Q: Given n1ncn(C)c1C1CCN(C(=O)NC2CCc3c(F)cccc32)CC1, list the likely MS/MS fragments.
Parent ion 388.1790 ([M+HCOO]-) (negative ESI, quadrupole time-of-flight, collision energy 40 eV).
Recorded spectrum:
above 30% of base peak:
148.0567 [C9H7FN-] 95.0313 [C6H4F-]
5-30%:
342.1786 94.0090 163.0997
